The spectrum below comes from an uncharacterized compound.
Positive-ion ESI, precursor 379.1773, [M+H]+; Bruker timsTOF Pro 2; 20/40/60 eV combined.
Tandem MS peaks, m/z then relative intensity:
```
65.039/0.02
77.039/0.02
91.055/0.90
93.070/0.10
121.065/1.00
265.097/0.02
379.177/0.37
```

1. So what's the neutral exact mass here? 378.1692
2. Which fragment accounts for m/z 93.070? C7H9+
3. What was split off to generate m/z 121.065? C13H14N4O2
4. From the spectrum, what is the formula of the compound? C21H22N4O3
5. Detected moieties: amide, methoxy, benzene ring, imidazole
6. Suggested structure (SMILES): c12cc(C(=O)N3CC(C)(C(N)=O)C3)ccc1n(Cc1ccccc1OC)cn2
